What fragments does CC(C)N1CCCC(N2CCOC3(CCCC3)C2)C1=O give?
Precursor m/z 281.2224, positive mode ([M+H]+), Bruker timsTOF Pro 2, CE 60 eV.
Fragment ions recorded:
Large [30-100%]:
70.0653 [C4H8N+], 79.0545 [C6H7+], 110.0971 [C7H12N+], 112.1126 [C7H14N+]
Medium [5-30%]:
80.0496 [C5H6N+], 81.0699 [C6H9+], 111.0937 [C6H11N2+], 114.0919 [C6H12NO+]
CCS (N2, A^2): 167.9
